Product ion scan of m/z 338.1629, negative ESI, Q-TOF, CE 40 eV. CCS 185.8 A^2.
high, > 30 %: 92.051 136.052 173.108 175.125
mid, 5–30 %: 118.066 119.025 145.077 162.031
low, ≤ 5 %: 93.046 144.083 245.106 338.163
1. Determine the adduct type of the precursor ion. [M-H]-
2. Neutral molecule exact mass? 339.1695
3. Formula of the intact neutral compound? C18H21N5O2
4. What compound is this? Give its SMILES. NC(=O)c1ccc(NC(=O)N2CCCC(Nc3ccccc3)C2)cn1
